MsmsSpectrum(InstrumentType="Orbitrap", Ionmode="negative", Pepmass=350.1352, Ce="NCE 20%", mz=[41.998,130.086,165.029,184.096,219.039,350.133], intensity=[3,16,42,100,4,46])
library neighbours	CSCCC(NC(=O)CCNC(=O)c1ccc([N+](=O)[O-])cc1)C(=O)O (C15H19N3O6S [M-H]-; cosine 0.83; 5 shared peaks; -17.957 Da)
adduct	[M-H]-
neutral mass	351.1430
formula	C16H21N3O6
precursor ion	C16H20N3O6-
fragments	184.096 C9H14NO3-; 165.029 C7H5N2O3-; 130.086 C6H12NO2-
rdbe	8
smiles	CC(C)CC(NC(=O)CCNC(=O)c1ccc([N+](=O)[O-])cc1)C(=O)O
